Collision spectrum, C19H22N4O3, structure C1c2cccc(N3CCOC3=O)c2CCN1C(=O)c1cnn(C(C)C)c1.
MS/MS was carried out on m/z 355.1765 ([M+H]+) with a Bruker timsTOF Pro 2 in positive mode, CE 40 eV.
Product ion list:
intense at m/z 95.024 [C4H3N2O+] 137.071 [C7H9N2O+] 202.087 [C12H12NO2+] 219.113 [C12H15N2O2+].
moderate at m/z 130.066 [C9H8N+] 143.074 [C10H9N+] 158.097 [C11H12N+] 190.087 [C11H12NO2+] 217.098 [C12H13N2O2+].
faint at m/z 115.054 [C9H7+] 116.062 [C9H8+] 117.070 [C9H9+] 146.097 [C10H12N+].
Collision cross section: 187.0
